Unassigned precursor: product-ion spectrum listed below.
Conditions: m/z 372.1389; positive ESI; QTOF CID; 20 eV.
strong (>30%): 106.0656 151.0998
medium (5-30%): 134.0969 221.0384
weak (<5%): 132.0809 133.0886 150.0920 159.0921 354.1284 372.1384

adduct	[M+H]+
neutral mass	371.1304
precursor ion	C19H22N3O3S+
fragments	151.0998 C9H13NO+, 134.0969 C9H12N+, 106.0656 C7H8N+
formula	C19H21N3O3S
rdbe	11
groups	alcohol; aniline nitrogen; sulfonamide; benzene ring; pyrazole
smiles	OC(C)CN(c1ccccc1)S(=O)(=O)c1cnn(-c2ccc(C)cc2)c1
